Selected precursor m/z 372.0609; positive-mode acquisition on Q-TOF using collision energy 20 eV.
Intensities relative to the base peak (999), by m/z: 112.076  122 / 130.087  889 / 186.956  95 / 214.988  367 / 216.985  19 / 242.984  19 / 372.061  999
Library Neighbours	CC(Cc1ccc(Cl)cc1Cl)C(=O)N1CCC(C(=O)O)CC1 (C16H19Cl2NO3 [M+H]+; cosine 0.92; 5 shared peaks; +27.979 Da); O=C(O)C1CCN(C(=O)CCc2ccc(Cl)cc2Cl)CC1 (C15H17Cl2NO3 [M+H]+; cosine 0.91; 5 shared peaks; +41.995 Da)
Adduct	[M+H]+
Formula	C16H19BrFNO3
Precursor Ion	C16H20BrFNO3+
Smiles	CC(Cc1ccc(F)c(Br)c1)C(=O)N1CCC(C(=O)O)CC1
